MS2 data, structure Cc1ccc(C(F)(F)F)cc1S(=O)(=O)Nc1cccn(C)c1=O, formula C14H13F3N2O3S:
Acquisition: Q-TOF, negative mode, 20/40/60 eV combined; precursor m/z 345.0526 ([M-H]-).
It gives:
HIGH (over 30%):
204.995 [C8H4F3OS-] / 345.053 [C14H12F3N2O3S-]
MID (5 to 30%):
123.056 [C6H7N2O-] / 159.044 / 177.000 / 261.085 / 281.091
LOW (up to 5%):
108.033 [C5H4N2O-] / 175.992 / 192.993 / 223.004 [C8H6F3O2S-] / 245.052
Collision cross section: 170.3
